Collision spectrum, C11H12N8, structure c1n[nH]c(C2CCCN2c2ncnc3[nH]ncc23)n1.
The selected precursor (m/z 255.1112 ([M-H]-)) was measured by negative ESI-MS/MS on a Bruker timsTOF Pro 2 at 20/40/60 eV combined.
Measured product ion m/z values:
134.047 Th, 100 C5H4N5-
108.056 Th, 50 C5H6N3-
255.111 Th, 35 C11H11N8-
120.056 Th, 23 C6H6N3-
107.036 Th, 12 C4H3N4-
146.047 Th, 9 C6H4N5-
92.024 Th, 4 C4H2N3-
